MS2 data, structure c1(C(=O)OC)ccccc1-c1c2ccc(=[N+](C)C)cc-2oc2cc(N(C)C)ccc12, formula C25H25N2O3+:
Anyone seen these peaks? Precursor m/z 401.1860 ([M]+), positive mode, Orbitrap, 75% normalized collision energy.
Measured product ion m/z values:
298.1227	120	C21H16NO+
325.1324	28	C22H17N2O+
341.1649	25	C23H21N2O+
357.1355	87	C23H19NO3+
358.1440	33	C23H20NO3+
369.1235	112
385.1548	999	C24H21N2O3+
401.1866	28	C25H25N2O3+
